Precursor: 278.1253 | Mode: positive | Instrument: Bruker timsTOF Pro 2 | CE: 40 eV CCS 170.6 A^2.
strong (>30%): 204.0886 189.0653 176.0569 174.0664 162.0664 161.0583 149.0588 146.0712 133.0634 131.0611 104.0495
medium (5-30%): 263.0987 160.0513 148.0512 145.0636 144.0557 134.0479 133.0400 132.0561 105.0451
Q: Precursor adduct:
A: [M+H]+
Q: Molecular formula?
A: C12H15N5O3
Q: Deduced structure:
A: CCOCC(=O)Nc1ccc(OC)c(-n2cnnn2)c1
